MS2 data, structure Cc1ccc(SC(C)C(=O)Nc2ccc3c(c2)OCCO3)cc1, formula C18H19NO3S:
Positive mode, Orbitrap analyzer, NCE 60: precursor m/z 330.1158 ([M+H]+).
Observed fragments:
[178.085, 17]; [163.075, 13]; [152.070, 98]; [151.057, 90]; [149.041, 49]; [136.033, 38]; [124.039, 6]; [123.026, 100]; [122.059, 10]; [118.077, 21]; [117.069, 28]; [108.044, 7]; [105.069, 32]; [96.044, 12]; [95.036, 10]; [92.061, 8]; [91.054, 12]; [80.049, 6]; [58.995, 24]; [44.979, 6]
